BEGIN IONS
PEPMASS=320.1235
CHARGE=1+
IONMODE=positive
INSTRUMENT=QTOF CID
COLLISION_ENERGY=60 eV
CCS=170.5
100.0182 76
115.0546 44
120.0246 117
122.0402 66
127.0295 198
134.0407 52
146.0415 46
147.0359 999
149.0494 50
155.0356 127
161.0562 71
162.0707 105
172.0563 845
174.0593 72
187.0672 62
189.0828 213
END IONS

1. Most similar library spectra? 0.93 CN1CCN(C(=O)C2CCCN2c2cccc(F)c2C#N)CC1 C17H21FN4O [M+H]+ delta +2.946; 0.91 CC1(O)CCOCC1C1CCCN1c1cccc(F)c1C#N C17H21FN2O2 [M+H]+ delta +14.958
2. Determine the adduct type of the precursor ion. [M+H]+
3. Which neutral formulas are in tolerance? C10H18ClN7O3 (+0.8 ppm), C16H18FN3OS (+2.4 ppm), C17H19FNO2P (+7.8 ppm); 48 CHNOPSFCl formulas within 10 ppm
4. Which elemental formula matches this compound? C16H18FN3OS
5. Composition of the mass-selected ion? C16H19FN3OS+
6. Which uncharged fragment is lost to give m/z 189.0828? C5H9NOS
7. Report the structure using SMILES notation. N#Cc1c(F)cccc1N1CCCC1C(=O)N1CCSCC1
